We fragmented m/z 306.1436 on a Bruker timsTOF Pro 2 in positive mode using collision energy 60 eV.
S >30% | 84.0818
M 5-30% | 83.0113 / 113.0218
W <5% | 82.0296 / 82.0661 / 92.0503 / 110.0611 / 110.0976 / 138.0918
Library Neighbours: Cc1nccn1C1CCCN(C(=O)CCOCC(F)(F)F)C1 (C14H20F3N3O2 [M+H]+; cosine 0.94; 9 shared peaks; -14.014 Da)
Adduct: [M+H]+
Formula: C13H18F3N3O2
Fragments: 138.0918 C8H12NO+; 113.0218 C3H4F3O+; 84.0818 C5H10N+; 83.0113 C2H2F3+; 82.0661 C5H8N+
Smiles: c1cncn1C1CCCN(C(=O)CCOCC(F)(F)F)C1
Name: 1-[3-(1H-imidazol-1-yl)piperidin-1-yl]-3-(2,2,2-trifluoroethoxy)propan-1-one
